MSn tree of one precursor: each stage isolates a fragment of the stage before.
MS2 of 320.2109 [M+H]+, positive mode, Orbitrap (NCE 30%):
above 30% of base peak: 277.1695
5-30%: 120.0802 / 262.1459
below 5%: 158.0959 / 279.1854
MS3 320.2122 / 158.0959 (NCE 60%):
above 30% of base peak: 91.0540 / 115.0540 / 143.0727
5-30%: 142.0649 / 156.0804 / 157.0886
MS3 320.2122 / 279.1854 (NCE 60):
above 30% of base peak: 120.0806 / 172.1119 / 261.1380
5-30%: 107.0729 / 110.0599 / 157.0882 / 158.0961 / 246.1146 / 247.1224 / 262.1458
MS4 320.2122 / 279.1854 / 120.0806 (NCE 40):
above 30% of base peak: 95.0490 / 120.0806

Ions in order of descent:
C21H26N3+, minus C10H14N2 gives C11H12N+
C21H26N3+, minus C2H3N gives C19H23N2+, minus C11H13N gives C8H10N+
Formula: C21H25N3
Name: Dimebolin
Smiles: C(Cn1c2c(c3cc(C)ccc31)CN(C)CC2)c1ccc(C)nc1
